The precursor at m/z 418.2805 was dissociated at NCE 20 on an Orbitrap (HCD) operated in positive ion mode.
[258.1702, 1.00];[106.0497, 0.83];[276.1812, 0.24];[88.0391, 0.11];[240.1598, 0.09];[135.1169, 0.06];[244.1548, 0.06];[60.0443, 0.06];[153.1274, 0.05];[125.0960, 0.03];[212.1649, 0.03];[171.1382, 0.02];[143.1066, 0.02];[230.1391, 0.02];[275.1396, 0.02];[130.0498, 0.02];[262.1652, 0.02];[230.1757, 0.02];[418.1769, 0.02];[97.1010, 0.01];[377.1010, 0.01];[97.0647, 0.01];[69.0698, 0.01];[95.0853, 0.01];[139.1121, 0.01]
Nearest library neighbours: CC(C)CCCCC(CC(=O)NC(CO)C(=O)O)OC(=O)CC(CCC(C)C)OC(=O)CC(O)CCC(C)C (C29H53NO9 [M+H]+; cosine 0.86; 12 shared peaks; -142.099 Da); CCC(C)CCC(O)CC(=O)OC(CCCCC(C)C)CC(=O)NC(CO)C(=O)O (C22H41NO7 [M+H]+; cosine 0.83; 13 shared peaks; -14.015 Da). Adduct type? [M+H]+. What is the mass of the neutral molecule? 417.2727. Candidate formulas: C17H35F4N5O2 (+1.3 ppm), C21H39NO7 (+1.4 ppm), C13H37FN9O3P (-2.1 ppm), C19H36FN5O4 (-4.6 ppm); 16 CHNOPSFCl formulas within 5 ppm. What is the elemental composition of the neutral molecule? C21H39NO7. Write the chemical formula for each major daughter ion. 276.1812 C13H26NO5+; 258.1702 C13H24NO4+; 106.0497 C3H8NO3+. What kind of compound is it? Carboxylic acids and derivatives / Amino acids, peptides, and analogues. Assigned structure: CC(C)CCCCC(CC(=O)NC(CO)C(=O)O)OC(=O)CC(O)CCC(C)C.
